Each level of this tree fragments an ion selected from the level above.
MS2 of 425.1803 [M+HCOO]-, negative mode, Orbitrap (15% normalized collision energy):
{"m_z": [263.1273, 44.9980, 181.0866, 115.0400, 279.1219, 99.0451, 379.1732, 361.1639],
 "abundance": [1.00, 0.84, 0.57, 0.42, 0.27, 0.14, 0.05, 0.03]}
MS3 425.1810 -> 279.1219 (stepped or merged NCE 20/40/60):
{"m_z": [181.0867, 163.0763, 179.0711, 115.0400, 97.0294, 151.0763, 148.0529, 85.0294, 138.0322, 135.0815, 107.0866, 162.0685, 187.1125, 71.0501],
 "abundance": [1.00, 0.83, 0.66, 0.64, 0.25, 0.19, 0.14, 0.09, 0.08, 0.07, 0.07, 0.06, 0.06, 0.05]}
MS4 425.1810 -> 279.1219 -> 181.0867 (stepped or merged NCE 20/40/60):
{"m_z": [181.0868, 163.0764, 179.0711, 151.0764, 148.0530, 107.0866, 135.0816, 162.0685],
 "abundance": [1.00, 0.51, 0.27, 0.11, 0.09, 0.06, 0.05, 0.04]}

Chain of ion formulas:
C21H29O9- -(C6H10O4)-> C15H19O5- -(C5H6O2)-> C10H13O3-
Give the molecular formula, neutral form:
C20H28O7
Best-matching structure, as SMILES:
CC=C(C)C(=O)OC1C=C(CO)C(=O)C(OC(=O)C(C)=CCO)C1C(C)C
